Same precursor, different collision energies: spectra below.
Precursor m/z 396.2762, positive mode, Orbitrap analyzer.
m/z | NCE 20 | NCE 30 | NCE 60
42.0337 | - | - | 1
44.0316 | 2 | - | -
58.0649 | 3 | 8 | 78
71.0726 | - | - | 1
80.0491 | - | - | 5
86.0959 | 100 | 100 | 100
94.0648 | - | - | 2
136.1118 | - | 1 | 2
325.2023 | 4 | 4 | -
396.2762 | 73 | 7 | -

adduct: [M+H]+
formula: C23H33N5O
smiles: c12cc(NC(=O)C(CC(C)C)n3cccc3)ccc1n(CCCN(C)C)c(C)n2
